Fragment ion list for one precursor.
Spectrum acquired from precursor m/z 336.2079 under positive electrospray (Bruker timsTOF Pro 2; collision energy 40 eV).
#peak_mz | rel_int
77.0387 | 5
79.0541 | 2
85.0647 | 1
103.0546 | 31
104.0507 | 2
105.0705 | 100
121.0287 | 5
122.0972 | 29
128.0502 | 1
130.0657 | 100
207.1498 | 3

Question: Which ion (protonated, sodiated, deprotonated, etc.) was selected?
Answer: [M+H]+
Question: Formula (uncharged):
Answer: C21H25N3O
Question: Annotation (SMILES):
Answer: CCN(CC(=O)NCCc1ccccc1)C(C)c1ccc(C#N)cc1
